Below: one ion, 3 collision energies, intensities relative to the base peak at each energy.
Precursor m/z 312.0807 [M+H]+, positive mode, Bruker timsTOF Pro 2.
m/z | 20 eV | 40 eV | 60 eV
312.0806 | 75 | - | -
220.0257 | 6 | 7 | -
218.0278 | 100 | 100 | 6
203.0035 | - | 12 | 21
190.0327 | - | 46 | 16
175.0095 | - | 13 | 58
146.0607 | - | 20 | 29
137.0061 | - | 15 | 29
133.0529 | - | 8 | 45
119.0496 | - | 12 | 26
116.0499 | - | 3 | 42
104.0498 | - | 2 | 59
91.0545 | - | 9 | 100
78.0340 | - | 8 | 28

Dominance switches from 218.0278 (C11H8NO2S+) to 91.0545 (C7H7+) across the collision energy range.
FRAGMENTS: 218.0278 C11H8NO2S+; 203.0035 C10H5NO2S+; 190.0327 C10H8NOS+; 175.0095 C9H5NOS+; 91.0545 C7H7+; 78.0340 C5H4N+
FORMULA: C16H13N3O2S
SMILES: COc1ccccc1-c1nc(C(=O)Nc2ccccn2)cs1
NAME: 2-(2-methoxyphenyl)-N-(pyridin-2-yl)-1,3-thiazole-4-carboxamide
